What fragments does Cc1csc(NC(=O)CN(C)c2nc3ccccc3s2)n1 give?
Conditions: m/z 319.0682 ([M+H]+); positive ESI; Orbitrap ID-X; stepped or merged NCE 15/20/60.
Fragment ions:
#Product m/z	rel. int.	assignment
109.0107	2
136.0216	23	C7H6NS+
150.0373	3
177.0482	74	C9H9N2S+
205.0428	100	C10H9N2OS+
